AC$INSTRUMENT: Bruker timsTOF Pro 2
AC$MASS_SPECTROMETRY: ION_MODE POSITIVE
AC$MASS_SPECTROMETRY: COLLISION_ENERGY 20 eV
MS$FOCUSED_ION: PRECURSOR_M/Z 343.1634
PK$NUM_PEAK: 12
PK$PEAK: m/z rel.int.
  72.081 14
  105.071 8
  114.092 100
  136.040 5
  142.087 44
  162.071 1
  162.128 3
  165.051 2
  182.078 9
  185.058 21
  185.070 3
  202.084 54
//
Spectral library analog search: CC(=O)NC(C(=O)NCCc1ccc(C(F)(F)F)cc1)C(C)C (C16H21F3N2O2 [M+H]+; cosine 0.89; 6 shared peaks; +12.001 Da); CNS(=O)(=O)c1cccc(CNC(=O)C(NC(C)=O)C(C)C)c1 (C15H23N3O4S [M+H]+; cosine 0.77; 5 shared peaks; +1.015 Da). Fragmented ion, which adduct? [M+H]+. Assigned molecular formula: C17H21F3N2O2. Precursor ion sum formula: C17H22F3N2O2+. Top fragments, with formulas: 202.084 C10H11F3N+; 185.058 C10H8F3+; 142.087 C7H12NO2+; 136.040 C7H6NO2+; 114.092 C6H12NO+; 72.081 C4H10N+. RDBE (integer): 7. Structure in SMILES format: CC(=O)NC(C(=O)NC1CC1c1ccccc1C(F)(F)F)C(C)C.
